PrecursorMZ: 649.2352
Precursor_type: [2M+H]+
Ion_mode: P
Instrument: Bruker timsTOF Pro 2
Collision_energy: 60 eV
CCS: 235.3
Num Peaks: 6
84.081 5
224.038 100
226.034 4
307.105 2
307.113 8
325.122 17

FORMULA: C15H20N2O4S
FRAGMENTS: 224.038 C10H10NO3S+; 84.081 C5H10N+
SMILES: O=C(c1cccc(N2CCCS2(=O)=O)c1)N1CCCC(O)C1
